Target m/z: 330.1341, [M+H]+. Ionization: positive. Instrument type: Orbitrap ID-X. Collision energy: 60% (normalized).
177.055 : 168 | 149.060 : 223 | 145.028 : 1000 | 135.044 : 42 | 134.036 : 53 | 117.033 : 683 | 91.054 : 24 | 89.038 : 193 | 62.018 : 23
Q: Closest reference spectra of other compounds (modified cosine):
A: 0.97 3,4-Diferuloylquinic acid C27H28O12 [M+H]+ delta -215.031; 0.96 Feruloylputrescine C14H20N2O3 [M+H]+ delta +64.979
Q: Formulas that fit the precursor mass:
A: C13H22F3NO3S (-1.3 ppm), C18H19NO5 (+1.5 ppm), C11H16F5N5O (-2.1 ppm); 21 CHNOPSFCl formulas within 5 ppm
Q: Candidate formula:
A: C18H19NO5
Q: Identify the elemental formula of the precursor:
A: C18H20NO5+
Q: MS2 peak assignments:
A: 177.055 C10H9O3+, 149.060 C9H9O2+, 145.028 C9H5O2+, 117.033 C8H5O+, 89.038 C7H5+
Q: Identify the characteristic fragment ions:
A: 177.055 = feruloyl acylium, 91.054 = benzyl/tropylium
Q: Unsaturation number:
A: 10
Q: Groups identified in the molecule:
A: amide, phenol, alcohol, methoxy, benzene ring
Q: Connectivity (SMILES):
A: COc1cc(C=CC(=O)NCC(O)c2ccc(O)cc2)ccc1O
Q: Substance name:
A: N-Feruloyloctopamine
Q: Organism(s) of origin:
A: Solanum melongena, Caroxylon tetrandrum, Solanum tuberosum and others
